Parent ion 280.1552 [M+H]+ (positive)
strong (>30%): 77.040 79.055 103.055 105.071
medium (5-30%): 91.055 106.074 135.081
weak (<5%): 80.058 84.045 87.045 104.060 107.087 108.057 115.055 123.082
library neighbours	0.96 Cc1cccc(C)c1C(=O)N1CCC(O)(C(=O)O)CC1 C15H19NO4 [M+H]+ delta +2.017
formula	C15H21NO4
fragments	135.081 C9H11O+; 105.071 C8H9+; 103.055 C8H7+; 79.055 C6H7+; 77.040 C6H5+
diagnostic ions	77.040 = phenyl
smiles	COC(=O)CCNC(=O)CCOc1cc(C)ccc1C
instrument	Bruker timsTOF Pro 2
collision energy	60 eV
ccs	170.0
